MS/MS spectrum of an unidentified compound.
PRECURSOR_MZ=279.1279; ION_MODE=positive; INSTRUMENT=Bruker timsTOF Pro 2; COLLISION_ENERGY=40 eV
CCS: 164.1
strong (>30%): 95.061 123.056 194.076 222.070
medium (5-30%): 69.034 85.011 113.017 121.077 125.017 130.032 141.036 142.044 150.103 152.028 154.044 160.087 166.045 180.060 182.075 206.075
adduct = [M+H]+
formula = C13H18N4OS
smiles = C=CCNC(=O)CSc1nnc(C2CC2)n1C1CC1
